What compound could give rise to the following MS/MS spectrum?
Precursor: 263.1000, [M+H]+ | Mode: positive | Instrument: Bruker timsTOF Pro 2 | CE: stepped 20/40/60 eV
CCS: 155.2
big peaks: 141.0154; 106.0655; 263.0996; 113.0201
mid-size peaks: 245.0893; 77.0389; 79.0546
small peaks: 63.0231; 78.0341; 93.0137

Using [M+H]+, the arithmetic 263.1000 - 1.0073 gives 262.0927 Da for M.
Taking C14H12F2N2O from the 22 candidates at 10 ppm (+3.6 ppm error, RDBE 9).
Key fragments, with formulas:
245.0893 C14H11F2N2+, loss of water (H2O)
141.0154 C7H3F2O+, loss of C7H10N2
113.0201 C6H3F2+, loss of C8H10N2O
106.0655 C7H8N+, loss of C7H5F2NO
77.0389 C6H5+, loss of C8H8F2N2O; phenyl
Identified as C(=O)(NCc1ncccc1C)c1ccc(F)cc1F (molecular formula C14H12F2N2O).
